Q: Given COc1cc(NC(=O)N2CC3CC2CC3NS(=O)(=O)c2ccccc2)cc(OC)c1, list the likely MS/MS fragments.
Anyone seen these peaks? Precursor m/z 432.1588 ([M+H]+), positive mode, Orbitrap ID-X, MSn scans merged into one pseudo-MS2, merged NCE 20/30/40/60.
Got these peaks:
peak_mz:
67.054 68.049 77.038 180.066 253.101 279.080 297.091 432.158
RelativeIntensity:
14 14 14 19 100 29 11 20
assignment:
[C5H7+] [C4H6N+] [C6H5+] [C9H10NO3+] [C12H17N2O2S+] [C13H15N2O3S+] - [C21H26N3O5S+]
